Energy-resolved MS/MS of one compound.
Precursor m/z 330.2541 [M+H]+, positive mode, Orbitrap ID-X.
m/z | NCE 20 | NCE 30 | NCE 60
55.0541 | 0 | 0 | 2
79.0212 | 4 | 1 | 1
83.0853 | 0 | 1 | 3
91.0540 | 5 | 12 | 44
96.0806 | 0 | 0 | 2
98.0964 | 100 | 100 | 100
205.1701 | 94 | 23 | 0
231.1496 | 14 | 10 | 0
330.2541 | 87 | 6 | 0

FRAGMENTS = 231.1496 C14H19N2O+; 205.1701 C13H21N2+; 98.0964 C6H12N+; 91.0540 C7H7+
FORMULA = C20H31N3O
SMILES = O=C(NC1CCCCC1)N(Cc1ccccc1)CC1CCNCC1
